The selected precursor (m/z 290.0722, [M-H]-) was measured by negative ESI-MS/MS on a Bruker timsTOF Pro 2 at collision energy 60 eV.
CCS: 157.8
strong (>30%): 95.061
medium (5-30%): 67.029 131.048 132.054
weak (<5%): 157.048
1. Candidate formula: C12H13N5O2S
2. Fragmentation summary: 95.061 C5H7N2-; 67.029 C3H3N2-
3. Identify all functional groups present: aniline nitrogen; sulfonamide; benzene ring; imidazole
4. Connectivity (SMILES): CCn1cnc(S(=O)(=O)Nc2cccc3[nH]cnc23)c1
